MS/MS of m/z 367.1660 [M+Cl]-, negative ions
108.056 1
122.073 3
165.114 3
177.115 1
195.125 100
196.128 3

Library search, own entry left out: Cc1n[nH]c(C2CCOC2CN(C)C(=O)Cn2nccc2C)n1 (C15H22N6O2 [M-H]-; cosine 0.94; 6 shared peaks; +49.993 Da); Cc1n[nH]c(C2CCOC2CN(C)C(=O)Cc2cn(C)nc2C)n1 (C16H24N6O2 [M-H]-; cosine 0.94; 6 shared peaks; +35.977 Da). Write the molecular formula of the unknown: C16H24N6O2. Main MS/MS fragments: 195.125 C9H15N4O-, 165.114 C8H13N4-, 122.073 C6H8N3-. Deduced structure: Cc1n[nH]c(C)c1CC(=O)N(C)CC1OCCC1c1nc(C)n[nH]1. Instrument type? Bruker timsTOF Pro 2. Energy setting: 40 eV. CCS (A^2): 180.7.
